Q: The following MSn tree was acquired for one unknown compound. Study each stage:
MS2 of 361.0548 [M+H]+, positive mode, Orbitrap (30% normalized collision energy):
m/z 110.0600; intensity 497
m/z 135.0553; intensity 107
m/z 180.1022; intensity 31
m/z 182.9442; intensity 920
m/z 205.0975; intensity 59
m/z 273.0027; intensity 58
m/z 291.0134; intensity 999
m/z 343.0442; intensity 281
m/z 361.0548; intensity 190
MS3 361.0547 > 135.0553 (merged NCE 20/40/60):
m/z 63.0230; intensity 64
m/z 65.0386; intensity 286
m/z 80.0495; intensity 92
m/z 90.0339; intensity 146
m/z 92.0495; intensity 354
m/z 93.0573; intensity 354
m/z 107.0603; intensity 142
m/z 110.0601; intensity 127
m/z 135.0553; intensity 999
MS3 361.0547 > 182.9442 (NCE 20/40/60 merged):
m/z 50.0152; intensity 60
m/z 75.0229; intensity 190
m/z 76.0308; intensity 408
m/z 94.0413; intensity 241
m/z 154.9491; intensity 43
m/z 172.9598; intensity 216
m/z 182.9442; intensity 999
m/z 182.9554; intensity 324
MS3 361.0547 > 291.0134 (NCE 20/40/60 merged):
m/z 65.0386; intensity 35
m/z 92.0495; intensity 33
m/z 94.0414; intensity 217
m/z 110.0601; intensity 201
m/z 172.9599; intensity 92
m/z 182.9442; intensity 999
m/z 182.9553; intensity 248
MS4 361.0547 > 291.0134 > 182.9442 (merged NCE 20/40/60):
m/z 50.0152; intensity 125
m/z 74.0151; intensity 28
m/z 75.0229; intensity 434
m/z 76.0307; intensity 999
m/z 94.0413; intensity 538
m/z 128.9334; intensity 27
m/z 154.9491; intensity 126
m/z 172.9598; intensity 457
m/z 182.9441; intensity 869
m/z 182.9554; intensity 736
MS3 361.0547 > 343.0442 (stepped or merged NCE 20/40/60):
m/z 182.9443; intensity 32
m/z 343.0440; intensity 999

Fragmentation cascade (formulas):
C17H18BrN2O2+ -(C10H11BrO)-> C7H7N2O+
C17H18BrN2O2+ -(C10H14N2O)-> C7H4BrO+
C17H18BrN2O2+ -(C4H6O)-> C13H12BrN2O+ -(C6H8N2)-> C7H4BrO+
C17H18BrN2O2+ -(H2O)-> C17H16BrN2O+
{"formula": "C17H17BrN2O2", "smiles": "CCCC(=O)Nc1cccc(NC(=O)c2ccccc2Br)c1"}
